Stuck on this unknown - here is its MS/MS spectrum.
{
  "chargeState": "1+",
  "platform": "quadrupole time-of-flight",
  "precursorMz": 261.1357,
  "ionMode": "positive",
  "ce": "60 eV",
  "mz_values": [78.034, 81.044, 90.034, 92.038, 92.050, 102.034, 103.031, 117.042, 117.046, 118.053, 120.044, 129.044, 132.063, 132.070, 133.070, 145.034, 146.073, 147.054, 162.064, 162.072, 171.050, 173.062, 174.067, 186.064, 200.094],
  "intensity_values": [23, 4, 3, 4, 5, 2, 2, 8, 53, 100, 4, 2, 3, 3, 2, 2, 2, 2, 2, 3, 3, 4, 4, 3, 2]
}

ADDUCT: [M+H]+
NEUTRAL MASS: 260.1273
PRECURSOR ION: C13H17N4O2+
FRAGMENTS: 174.067 C9H8N3O+; 118.053 C7H6N2+; 117.046 C7H5N2+; 92.038 C5H4N2+; 81.044 C4H5N2+
NEUTRAL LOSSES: C4H9NO (morpholine) to 174.067
FORMULA: C13H16N4O2
RDBE: 8
GROUPS: amide, secondary amine, pyridine, morpholine, imidazole
SMILES: O=C(NCC1CNCCO1)c1ccc2nccn2c1
